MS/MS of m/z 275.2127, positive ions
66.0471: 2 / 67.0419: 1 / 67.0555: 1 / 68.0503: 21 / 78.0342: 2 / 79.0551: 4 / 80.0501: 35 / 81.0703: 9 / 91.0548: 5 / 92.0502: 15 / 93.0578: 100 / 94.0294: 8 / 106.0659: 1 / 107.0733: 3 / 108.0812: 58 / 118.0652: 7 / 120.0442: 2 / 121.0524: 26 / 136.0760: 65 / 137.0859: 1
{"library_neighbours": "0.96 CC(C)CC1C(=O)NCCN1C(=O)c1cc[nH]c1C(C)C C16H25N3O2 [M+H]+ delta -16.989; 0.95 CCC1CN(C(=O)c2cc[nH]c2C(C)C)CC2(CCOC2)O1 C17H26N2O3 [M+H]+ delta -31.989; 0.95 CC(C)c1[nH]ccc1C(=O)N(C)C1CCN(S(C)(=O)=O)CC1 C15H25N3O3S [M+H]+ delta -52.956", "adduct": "[M+H-H2O]+", "neutral_mass": "292.2151", "candidate_formulas": "C10H28N8S (+0.8 ppm), C14H29FN2O3 (-0.8 ppm), C17H28N2O2 (+3.1 ppm), C16H33ClO2 (-3.1 ppm), C14H32N2O2S (-8.4 ppm); 9 CHNOPSFCl formulas within 10 ppm", "formula": "C17H28N2O2", "fragments": "136.0760 C8H10NO+; 121.0524 C7H7NO+; 108.0812 C7H10N+; 93.0578 C6H7N+; 80.0501 C5H6N+", "smiles": "CC(C)c1[nH]ccc1C(=O)NCC(C)(C)C1(O)CCCC1", "name": "N-[2-(1-hydroxycyclopentyl)-2-methylpropyl]-2-(propan-2-yl)-1H-pyrrole-3-carboxamide", "instrument": "Bruker timsTOF Pro 2", "collision_energy": "60 eV", "ccs": "174.6"}
